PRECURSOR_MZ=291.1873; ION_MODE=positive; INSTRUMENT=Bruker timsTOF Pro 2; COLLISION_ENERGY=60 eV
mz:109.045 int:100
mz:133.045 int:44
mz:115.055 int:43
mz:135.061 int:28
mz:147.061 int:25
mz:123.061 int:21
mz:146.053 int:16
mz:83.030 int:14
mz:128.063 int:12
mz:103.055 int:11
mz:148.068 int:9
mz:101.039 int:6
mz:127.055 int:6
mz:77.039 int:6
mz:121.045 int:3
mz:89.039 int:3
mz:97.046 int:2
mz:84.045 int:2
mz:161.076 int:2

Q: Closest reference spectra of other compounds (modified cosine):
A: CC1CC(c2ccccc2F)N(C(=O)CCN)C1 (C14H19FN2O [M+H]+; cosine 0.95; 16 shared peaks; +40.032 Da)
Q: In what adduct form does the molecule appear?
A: [M+H]+
Q: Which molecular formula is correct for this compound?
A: C17H23FN2O
Q: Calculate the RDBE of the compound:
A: 7
Q: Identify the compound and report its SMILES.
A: CC1(c2ccc(F)cc2)CC(NCCC2CCC(=O)N2)C1
